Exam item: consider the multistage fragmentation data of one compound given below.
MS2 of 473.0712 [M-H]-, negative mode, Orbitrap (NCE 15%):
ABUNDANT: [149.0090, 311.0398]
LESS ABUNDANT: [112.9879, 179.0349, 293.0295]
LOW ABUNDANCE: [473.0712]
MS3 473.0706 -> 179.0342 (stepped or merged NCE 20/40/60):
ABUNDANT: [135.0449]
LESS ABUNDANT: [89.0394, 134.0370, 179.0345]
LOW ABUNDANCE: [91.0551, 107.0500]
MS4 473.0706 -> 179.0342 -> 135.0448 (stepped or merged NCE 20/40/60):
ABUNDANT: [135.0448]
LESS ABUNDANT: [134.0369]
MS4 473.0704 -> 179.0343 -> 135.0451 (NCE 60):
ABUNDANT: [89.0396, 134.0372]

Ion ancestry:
C22H17O12- -(C13H10O8)-> C9H7O4- -(CO2)-> C8H7O2-
C22H17O12- -(C13H10O8)-> C9H7O4- -(CO2)-> C8H7O2-
Formula:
C22H18O12
Compound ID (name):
Chicoric acid
Write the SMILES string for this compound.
O=C(C=Cc1ccc(O)c(O)c1)OC(C(=O)O)C(OC(=O)C=Cc1ccc(O)c(O)c1)C(=O)O
Q: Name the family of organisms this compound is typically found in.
Asteraceae
